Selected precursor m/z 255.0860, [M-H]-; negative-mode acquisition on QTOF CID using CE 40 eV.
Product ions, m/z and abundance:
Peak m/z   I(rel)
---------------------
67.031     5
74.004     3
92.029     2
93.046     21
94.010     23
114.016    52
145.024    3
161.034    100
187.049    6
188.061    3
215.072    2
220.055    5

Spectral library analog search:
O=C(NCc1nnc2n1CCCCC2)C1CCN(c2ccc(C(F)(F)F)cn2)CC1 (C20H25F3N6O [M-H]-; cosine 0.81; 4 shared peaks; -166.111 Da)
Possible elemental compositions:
C13H17FO2S (-0.2 ppm), C11H11F3N4 (-1.2 ppm), C10H18F2O3S (-4.7 ppm), C11H16F4S (+9.3 ppm); 21 CHNOPSFCl formulas within 10 ppm
Formula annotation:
C11H11F3N4
Note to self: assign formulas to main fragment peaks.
220.055 C10H6F2N4-, 187.049 C8H6F3N2-, 161.034 C6H4F3N2-, 93.046 C5H5N2-, 67.031 C3H3N2-
Any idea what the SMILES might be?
CC(Nc1ccc(C(F)(F)F)cn1)c1cn[nH]c1
